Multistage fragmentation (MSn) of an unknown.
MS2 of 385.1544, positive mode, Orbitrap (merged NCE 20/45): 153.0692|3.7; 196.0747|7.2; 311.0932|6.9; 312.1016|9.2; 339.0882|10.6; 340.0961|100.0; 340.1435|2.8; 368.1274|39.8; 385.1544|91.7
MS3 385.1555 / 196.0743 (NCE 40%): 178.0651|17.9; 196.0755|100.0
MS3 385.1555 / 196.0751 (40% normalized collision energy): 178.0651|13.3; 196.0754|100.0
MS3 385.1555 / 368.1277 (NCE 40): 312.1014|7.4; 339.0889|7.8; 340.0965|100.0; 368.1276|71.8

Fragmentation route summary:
C24H21N2O3+, minus H3N gives C24H18NO3+
In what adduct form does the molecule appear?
[M+H]+
Give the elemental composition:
C24H20N2O3
Give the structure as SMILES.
CCOc1cccc2cc(C(N)=O)c(=Nc3ccc(-c4ccccc4)cc3)oc12
